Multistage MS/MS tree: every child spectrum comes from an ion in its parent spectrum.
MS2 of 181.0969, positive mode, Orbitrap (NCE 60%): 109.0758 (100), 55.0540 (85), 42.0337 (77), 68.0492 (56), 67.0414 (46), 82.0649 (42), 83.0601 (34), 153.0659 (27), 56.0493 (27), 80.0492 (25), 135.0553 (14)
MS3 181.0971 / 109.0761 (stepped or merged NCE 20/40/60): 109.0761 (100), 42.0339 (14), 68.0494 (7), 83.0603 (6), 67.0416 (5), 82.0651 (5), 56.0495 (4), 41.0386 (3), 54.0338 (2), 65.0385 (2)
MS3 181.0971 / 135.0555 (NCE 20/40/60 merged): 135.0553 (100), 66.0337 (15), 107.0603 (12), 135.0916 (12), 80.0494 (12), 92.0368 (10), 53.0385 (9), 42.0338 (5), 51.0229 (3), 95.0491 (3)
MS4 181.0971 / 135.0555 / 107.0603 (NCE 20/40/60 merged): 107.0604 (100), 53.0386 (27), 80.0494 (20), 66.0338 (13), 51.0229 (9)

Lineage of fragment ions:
C9H13N2O2+, minus C3H4O2 gives C6H9N2+
C9H13N2O2+, minus C2H6O gives C7H7N2O+, minus CO gives C6H7N2+
Adduct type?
[M+H]+
From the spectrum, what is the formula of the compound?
C9H12N2O2
Known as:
4-cyclobutyl-1-methyl-1H-pyrazole-5-carboxylic acid
Which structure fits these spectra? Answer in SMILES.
Cn1ncc(C2CCC2)c1C(=O)O
